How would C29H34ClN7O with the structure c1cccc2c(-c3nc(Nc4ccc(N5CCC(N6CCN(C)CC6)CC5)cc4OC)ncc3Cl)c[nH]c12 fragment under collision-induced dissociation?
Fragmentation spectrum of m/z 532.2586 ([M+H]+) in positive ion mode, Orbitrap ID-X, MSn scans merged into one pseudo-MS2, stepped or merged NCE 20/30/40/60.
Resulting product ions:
432.1587; 1000 = C24H23ClN5O+ | 532.2582; 307 = C29H35ClN7O+ | 400.1329; 234 = C23H19ClN5+ | 346.0860; 162 = C19H13ClN5+ | 188.1072; 117 = C12H14NO+ | 55.0542; 73 = C4H7+ | 417.1359; 72 = C23H20ClN5O+ | 173.0834; 71
